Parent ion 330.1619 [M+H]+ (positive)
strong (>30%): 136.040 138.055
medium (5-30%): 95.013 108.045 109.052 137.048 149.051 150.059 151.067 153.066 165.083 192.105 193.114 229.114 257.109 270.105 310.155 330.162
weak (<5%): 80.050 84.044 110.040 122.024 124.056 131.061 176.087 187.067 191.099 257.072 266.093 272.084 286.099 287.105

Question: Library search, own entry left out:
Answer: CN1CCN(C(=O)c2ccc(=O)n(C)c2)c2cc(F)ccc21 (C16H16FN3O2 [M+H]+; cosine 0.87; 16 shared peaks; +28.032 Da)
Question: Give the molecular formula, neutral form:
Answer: C18H20FN3O2
Question: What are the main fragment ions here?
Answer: 193.114 C11H14FN2+; 151.067 C8H8FN2+; 138.055 C7H8NO2+; 136.040 C7H6NO2+; 109.052 C6H7NO+
Question: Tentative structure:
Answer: c1c(C(=O)N2CCN(CCC)c3ccc(F)cc32)ccc(=O)n1C
Question: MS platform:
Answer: Bruker timsTOF Pro 2
Question: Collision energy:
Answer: 40 eV
Question: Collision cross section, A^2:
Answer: 179.7
